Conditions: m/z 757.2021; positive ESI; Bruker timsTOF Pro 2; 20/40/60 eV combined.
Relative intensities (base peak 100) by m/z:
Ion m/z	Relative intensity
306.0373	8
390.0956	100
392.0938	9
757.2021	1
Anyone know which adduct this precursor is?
[2M+Na]+
Based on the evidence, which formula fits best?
C18H19F2NO3S
